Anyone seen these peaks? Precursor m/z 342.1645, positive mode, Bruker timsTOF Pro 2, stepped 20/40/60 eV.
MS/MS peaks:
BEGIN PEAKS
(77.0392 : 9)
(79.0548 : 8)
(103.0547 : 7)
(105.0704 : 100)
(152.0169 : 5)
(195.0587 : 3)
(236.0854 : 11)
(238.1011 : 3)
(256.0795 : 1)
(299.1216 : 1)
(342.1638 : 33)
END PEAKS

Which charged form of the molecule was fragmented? [M+H]+. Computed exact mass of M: 341.1562. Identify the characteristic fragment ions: 77.0392 = phenyl. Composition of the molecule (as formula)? C19H23N3OS. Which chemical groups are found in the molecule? amide; tertiary amine; benzene ring; piperazine; thiazole. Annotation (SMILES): Cc1ccccc1CN1CCN(C(=O)c2csc(C3CC3)n2)CC1.
